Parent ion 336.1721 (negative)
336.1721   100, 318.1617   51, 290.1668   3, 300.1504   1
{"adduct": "[M-H]-", "neutral_mass": "337.1790", "candidate_formulas": "C12H25ClFN7O (+0.2 ppm), C20H23N3O2 (+1.0 ppm), C12H27N5O4S (+3.0 ppm), C15H24ClN7 (+3.6 ppm), C10H24FN9OS (-4.4 ppm); 16 CHNOPSFCl formulas within 5 ppm", "formula": "C20H23N3O2", "neutral_losses": "H2O (water) to 318.1617", "smiles": "O=C(c1ccc(C2CC2)[nH]c1=O)N1CCCCCC1c1ccncc1", "instrument": "Orbitrap ID-X", "collision_energy": "NCE 20"}
